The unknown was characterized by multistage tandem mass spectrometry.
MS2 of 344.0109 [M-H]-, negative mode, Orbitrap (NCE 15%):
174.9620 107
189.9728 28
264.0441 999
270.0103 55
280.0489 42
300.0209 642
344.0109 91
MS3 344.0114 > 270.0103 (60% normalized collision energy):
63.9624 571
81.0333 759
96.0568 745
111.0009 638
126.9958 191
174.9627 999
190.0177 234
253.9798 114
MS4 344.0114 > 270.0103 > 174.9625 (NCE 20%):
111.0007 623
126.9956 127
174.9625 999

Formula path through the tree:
C12H11ClN3O5S- -(C2H2O3)-> C10H9ClN3O2S- -(C4H5N3)-> C6H4ClO2S-
1. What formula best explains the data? C12H12ClN3O5S
2. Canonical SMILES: COc1cc(NS(=O)(=O)c2ccc(C(=O)O)c(Cl)c2)nn1C
